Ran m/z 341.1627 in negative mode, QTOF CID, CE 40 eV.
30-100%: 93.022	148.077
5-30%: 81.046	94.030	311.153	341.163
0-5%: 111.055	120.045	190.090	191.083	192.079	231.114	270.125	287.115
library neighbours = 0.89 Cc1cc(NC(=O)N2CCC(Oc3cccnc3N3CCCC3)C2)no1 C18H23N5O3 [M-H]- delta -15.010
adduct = [M-H]-
formula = C18H22N4O3
smiles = Cn1ccnc1C1OCCC1NC(=O)c1ccnc(OC2CCC2)c1
name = 2-cyclobutoxy-N-[(2S,3S)-2-(1-methyl-1H-imidazol-2-yl)oxolan-3-yl]pyridine-4-carboxamide
